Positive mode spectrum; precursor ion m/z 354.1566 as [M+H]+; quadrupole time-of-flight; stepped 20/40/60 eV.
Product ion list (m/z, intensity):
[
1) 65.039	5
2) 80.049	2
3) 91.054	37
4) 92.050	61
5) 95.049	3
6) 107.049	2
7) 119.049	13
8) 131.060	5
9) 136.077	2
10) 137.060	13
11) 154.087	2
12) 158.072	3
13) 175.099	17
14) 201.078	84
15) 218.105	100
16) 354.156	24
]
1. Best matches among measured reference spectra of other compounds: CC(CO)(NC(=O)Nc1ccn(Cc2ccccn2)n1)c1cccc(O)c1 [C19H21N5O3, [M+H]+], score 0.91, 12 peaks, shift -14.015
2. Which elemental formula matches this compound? C18H19N5O3
3. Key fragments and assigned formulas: 218.105 C10H12N5O+, 201.078 C10H9N4O+, 92.050 C6H6N+
4. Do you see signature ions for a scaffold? 91.054 = benzyl/tropylium
5. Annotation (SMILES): O=C(Nc1ccn(Cc2ccccn2)n1)NC(CO)c1cccc(O)c1
6. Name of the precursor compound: 1-[2-hydroxy-1-(3-hydroxyphenyl)ethyl]-3-{1-[(pyridin-2-yl)methyl]-1H-pyrazol-3-yl}urea
